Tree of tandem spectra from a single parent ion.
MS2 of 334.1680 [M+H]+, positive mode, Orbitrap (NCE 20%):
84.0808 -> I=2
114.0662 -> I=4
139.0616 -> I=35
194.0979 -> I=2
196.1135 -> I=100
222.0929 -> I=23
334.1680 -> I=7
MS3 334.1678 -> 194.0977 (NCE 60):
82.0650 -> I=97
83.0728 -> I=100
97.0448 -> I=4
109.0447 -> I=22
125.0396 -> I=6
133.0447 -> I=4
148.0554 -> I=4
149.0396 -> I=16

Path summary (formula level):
C16H21FN5O2+ -(C5H8N4O)-> C11H13FNO+
{"formula": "C16H20FN5O2", "smiles": "Cn1cnc(CNC(=O)N2CCCC2COc2ccc(F)cc2)n1"}
